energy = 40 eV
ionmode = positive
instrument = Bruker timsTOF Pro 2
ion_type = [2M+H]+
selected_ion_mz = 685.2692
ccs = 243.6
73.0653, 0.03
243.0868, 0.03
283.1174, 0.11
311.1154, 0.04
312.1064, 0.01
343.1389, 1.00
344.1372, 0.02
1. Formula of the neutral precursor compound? C15H17F3N4O2
2. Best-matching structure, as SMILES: COC(C)(C)C(=O)Nc1cc(-c2n[nH]c(C)n2)cc(C(F)(F)F)c1
